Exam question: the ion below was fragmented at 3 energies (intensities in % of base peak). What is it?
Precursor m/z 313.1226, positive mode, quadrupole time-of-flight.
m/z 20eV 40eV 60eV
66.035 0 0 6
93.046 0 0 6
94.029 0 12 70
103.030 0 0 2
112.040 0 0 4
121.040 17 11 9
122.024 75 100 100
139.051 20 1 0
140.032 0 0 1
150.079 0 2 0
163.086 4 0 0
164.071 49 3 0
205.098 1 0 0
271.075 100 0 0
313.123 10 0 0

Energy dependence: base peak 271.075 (C11H15N2O4S+) at low CE -> 122.024 (C6H4NO2+) at high CE.
{"adduct": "[M+H]+", "formula": "C14H20N2O4S", "smiles": "CC(C)Oc1ncccc1C(=O)NC1(C)CCS(=O)(=O)C1", "name": "N-(3-methyl-1,1-dioxo-1lambda6-thiolan-3-yl)-2-(propan-2-yloxy)pyridine-3-carboxamide"}
